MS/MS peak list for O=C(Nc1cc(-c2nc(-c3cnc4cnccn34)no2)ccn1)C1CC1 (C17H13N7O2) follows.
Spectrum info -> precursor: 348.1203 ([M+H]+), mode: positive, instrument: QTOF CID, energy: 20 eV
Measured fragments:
{"peakList": {"348.1214": [100.0, "C17H14N7O2+"],"330.1111": [4.4, "C17H12N7O+"],"280.0954": [20.7, "C13H10N7O+"],"189.0665": 81.5,"162.0793": 21.1,"161.0720": [2.3, "C9H9N2O+"],"161.0470": [2.0, "C7H5N4O+"]}}
